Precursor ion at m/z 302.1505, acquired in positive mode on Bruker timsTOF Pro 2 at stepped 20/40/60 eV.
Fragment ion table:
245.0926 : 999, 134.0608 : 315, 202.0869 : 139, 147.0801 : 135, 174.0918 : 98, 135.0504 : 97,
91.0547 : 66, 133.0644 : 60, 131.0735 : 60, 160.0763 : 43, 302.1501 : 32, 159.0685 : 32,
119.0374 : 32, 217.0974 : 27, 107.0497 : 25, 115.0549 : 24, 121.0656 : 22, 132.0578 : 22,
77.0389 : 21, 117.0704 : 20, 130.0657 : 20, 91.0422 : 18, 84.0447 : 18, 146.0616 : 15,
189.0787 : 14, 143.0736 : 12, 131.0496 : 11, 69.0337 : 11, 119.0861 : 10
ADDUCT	[M+H]+
NEUTRAL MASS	301.1426
PRECURSOR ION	C16H20N3O3+
FRAGMENTS	245.0926 C13H13N2O3+, 202.0869 C12H12NO2+, 134.0608 C8H8NO+
DIAGNOSTIC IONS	77.0389 = phenyl
FORMULA	C16H19N3O3
RDBE	9
GROUPS	methoxy; urea; benzene ring
SMILES	COc1ccc(-c2nc(CCNC(=O)N3CCC3)co2)cc1
